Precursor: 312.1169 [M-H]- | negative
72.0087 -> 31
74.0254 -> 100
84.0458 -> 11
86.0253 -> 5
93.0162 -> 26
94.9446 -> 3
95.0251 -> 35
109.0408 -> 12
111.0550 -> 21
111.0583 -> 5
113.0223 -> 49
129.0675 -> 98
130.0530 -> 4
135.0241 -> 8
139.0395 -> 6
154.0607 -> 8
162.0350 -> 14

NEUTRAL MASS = 313.1238
CANDIDATE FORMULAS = C16H21ClFNO2 (-1.0 ppm), C14H17F2N3O3 (+1.2 ppm), C11H22Cl2FN5 (+1.7 ppm); 35 CHNOPSFCl formulas within 10 ppm
FORMULA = C14H17F2N3O3
FRAGMENTS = 129.0675 C5H9N2O2-, 113.0223 C6H3F2-, 111.0550 C5H7N2O-, 109.0408 C5H5N2O-, 95.0251 C4H3N2O-, 84.0458 C4H6NO-, 74.0254 C2H4NO2-, 72.0087 C2H2NO2-
SMILES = CC(NC(=O)N1CCOC(C(N)=O)C1)c1cccc(F)c1F
NAME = N4-[1-(2,3-difluorophenyl)ethyl]morpholine-2,4-dicarboxamide
INSTRUMENT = Bruker timsTOF Pro 2
COLLISION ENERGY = 60 eV
CCS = 168.6
